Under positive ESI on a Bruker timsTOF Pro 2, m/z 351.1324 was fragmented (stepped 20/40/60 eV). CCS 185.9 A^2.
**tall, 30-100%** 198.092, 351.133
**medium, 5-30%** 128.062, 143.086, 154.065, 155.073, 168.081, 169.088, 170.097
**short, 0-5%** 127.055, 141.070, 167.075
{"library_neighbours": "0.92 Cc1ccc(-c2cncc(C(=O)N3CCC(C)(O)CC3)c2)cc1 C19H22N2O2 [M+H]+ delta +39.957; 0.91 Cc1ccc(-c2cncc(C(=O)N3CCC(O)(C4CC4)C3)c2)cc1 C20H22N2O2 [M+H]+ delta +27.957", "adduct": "[M+H]+", "neutral_mass": "350.1242", "formula": "C18H17F3N2O2", "precursor_ion": "C18H18F3N2O2+", "fragments": "169.088 C12H11N+, 155.073 C11H9N+, 154.065 C11H8N+", "smiles": "c1ncc(-c2ccc(C)cc2)cc1C(=O)N1CCC(O)(C(F)(F)F)C1"}
